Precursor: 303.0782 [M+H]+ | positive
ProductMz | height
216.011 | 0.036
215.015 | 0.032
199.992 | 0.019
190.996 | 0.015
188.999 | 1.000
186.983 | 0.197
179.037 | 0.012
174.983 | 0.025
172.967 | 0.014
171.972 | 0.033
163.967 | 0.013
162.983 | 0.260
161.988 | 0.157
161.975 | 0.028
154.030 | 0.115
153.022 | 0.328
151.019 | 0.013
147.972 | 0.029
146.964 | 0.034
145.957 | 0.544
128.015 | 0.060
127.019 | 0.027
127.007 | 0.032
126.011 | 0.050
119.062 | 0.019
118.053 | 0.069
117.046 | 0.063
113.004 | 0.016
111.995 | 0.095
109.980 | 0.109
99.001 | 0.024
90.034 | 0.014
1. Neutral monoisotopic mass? 302.0701
2. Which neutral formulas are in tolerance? C16H7FN6 (-2.3 ppm), C12H16Cl2N4O (+2.7 ppm), C9H13F3N2O6 (-5.5 ppm); 63 CHNOPSFCl formulas within 10 ppm
3. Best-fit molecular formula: C12H16Cl2N4O
4. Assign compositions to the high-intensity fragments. 188.999 C7H7Cl2N2+, 186.983 C7H5Cl2N2+, 162.983 C5H5Cl2N2+, 145.957 C5H2Cl2N+, 109.980 C5HClN+
5. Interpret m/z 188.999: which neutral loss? C5H10N2O
6. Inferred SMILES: NCCC(=O)N1CCN(c2ncc(Cl)cc2Cl)CC1
7. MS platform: Bruker timsTOF Pro 2
8. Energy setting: 60 eV
9. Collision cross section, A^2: 173.9
